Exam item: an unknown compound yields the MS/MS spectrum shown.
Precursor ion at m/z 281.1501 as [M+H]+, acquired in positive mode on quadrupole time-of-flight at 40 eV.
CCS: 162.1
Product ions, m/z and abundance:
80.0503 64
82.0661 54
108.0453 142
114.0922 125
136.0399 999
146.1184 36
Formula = C14H20N2O4
Name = 3-[(2S,4S)-4-methoxy-2-(methoxymethyl)pyrrolidine-1-carbonyl]-6-methyl-1,2-dihydropyridin-2-one
Smiles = COCC1CC(OC)CN1C(=O)c1ccc(C)[nH]c1=O
